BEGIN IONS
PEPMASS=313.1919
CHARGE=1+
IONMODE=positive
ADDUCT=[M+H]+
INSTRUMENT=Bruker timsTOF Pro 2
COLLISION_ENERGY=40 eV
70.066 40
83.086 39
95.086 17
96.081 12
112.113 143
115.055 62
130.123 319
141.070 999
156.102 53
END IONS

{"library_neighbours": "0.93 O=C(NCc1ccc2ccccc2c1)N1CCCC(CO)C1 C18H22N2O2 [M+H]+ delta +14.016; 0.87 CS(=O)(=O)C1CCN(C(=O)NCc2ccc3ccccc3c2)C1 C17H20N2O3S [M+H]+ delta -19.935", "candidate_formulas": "C11H26ClFN6O (+1.8 ppm), C17H29O3P (-2.6 ppm), C19H24N2O2 (+2.7 ppm), C16H28ClF3 (+4.7 ppm); 25 CHNOPSFCl formulas within 10 ppm", "formula": "C19H24N2O2", "smiles": "CC1(CO)CCN(C(=O)NCc2ccc3ccccc3c2)CC1"}
